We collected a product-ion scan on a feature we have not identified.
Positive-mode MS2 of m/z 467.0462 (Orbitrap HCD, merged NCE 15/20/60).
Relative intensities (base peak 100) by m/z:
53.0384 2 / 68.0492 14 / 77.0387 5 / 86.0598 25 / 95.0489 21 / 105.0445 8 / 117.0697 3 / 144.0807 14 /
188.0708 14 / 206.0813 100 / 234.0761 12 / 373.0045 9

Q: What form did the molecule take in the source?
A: [M+H]+
Q: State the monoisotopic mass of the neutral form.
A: 466.0390
Q: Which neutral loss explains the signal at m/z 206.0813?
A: C8H8INO
Q: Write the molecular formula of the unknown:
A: C19H19IN2O4
Q: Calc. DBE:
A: 11
Q: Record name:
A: phenyl 4-hydroxy-2-[(4-iodo-2-methylphenyl)carbamoyl]pyrrolidine-1-carboxylate
Q: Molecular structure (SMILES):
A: Cc1cc(I)ccc1NC(=O)C1CC(O)CN1C(=O)Oc1ccccc1
